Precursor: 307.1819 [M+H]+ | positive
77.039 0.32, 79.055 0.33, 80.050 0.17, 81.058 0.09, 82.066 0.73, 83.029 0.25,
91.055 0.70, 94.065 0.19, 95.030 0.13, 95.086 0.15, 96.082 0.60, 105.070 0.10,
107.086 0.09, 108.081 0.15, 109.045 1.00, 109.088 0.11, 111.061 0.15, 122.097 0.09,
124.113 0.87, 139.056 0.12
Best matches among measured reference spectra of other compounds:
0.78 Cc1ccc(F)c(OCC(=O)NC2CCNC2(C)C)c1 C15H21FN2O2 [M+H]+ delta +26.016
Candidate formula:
C17H23FN2O2
Interpreted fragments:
124.113 C8H14N+; 109.045 C7H6F+; 96.082 C6H10N+; 91.055 C7H7+; 82.066 C5H8N+
What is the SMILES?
Cc1ccc(F)c(OCC(=O)N2CCCCC23CC(N)C3)c1
Instrument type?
Bruker timsTOF Pro 2
Energy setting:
60 eV
Collision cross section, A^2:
176.1
